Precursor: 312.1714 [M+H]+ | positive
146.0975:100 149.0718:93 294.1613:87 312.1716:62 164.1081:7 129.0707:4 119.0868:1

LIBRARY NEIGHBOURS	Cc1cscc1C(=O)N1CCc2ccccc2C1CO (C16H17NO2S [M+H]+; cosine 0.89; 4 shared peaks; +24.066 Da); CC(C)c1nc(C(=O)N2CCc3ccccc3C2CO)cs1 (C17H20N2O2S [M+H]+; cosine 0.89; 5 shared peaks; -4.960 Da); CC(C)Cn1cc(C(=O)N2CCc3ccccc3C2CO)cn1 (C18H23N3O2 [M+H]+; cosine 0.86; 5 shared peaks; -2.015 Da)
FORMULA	C18H21N3O2
FRAGMENTS	294.1613 C18H20N3O+, 164.1081 C10H14NO+, 149.0718 C8H9N2O+, 146.0975 C10H12N+, 129.0707 C10H9+
SMILES	c1cccc2c1C(CO)N(C(=O)c1[nH]nc3c1CCCC3)CC2
INSTRUMENT	Bruker timsTOF Pro 2
COLLISION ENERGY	20 eV
CCS	175.0
